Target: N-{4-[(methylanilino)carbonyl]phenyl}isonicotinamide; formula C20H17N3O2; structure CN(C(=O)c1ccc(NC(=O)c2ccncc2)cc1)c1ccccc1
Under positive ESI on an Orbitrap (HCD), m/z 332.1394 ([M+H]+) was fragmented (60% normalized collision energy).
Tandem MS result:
```text
65.038 <27>
78.033 <72>
105.044 <32>
106.028 <348>
106.065 <145>
108.080 <36>
111.044 <42>
118.065 <39>
121.028 <1000>
134.060 <39>
225.066 <119>
```
